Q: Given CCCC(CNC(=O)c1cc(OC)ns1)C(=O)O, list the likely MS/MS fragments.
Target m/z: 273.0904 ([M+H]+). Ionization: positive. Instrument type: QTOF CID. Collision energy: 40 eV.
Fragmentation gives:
171.023 [60%] C6H7N2O2S+ / 155.999 [2%] C5H4N2O2S+ / 141.996 [47%] C5H4NO2S+ / 129.025 [5%] / 128.017 [4%] / 116.017 [100%] C4H6NOS+ / 115.008 [4%] C4H5NOS+ / 114.001 [4%] C4H4NOS+ / 100.993 [64%] C3H3NOS+ / 98.990 [4%] C4H3OS+ / 98.978 [3%] C3HNOS+ / 98.006 [6%] C4H4NS+ / 97.065 [4%] C6H9O+ / 84.975 [3%] C3HOS+ / 83.991 [5%] C3H2NS+ / 70.996 [5%] / 69.070 [5%] C5H9+
